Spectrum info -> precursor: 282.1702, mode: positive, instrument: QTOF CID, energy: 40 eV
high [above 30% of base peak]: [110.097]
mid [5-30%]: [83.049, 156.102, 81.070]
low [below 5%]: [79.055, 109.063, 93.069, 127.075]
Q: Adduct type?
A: [M+H]+
Q: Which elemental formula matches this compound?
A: C15H23NO4
Q: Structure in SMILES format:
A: O=C(O)C1C2CCCC2CN1C(=O)CCC1CCOC1
